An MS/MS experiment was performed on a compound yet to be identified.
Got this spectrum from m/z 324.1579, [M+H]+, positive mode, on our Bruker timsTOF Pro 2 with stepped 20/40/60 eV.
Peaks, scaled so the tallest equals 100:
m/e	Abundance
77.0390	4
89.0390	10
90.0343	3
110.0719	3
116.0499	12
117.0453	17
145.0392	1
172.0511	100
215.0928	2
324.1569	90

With [M+H]+ as the ion type, we get M = 324.1579 - 1.0073 = 323.1506.
Formula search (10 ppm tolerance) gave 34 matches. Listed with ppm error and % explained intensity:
C13H18FN7O2 +0.1 ppm, 100%
C14H22N5O2P -1.5 ppm, 100%
C16H17N7O +3.6 ppm, 100%
C13H21N7OS -6.8 ppm, 100%
Equal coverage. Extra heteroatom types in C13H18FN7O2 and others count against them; C16H17N7O stands (+3.6 ppm, RDBE 12).
Peak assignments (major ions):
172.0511 C9H6N3O+, loss of C7H12N4
117.0453 C7H5N2+, loss of C9H13N5O
77.0390 C6H5+, loss of C10H13N7O; phenyl
Observed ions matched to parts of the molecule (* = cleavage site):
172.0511 *C(=O)c1cnn(-c2ccccc2)n1
77.0390 *c1ccccc1
Annotation: CCc1nnc2n1CCN(C(=O)c1cnn(-c3ccccc3)n1)C2, C16H17N7O
